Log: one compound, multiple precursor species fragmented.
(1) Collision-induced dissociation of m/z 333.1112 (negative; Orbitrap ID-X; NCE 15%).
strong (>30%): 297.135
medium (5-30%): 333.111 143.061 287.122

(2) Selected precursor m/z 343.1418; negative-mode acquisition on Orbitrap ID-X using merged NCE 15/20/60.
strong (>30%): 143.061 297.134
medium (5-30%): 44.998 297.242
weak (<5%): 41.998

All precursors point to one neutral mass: 298.1418 from 333.1112 as [M+Cl]-; 298.1436 from 343.1418 as [M+HCOO]-.
Which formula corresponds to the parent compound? C16H18N4O2. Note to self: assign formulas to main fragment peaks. from the [M+Cl]- precursor, 297.135 C16H17N4O2-, 143.061 C9H7N2-. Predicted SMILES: O=C(NCC(=O)N1CCCC1)Nc1ccc2cnccc2c1.
